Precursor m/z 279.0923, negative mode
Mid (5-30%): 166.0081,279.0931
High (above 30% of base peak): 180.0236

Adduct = [M-H]-
Formula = C12H16N4O2S
Fragments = 180.0236 C7H6N3OS-; 166.0081 C6H4N3OS-
Smiles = CCC(C)NC(=O)Cn1cnc2snc(C)c2c1=O
Instrument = Bruker timsTOF Pro 2
Collision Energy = 20 eV
Ccs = 161.6
